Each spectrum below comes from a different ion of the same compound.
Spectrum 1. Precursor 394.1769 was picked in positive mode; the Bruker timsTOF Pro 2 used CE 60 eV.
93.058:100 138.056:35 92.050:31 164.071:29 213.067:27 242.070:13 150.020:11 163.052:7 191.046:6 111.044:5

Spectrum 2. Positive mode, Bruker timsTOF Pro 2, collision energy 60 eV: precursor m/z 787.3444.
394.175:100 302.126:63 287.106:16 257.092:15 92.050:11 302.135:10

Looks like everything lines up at 393.1696 from 394.1769 as [M+H]+; 393.1686 from 787.3444 as [2M+H]+ neutral.
- Identify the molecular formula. C22H23N3O4
- Fragmentation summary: from the [2M+H]+ precursor, 394.175 C22H24N3O4+, 257.092 C14H13N2O3+, 92.050 C6H6N+
- Compound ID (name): N-{4-methoxy-3-[(pyridin-3-yl)methoxy]phenyl}-4H,5H,6H,7H,8H-cyclohepta[d][1,2]oxazole-3-carboxamide
- Compound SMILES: COc1ccc(NC(=O)c2noc3c2CCCCC3)cc1OCc1cccnc1
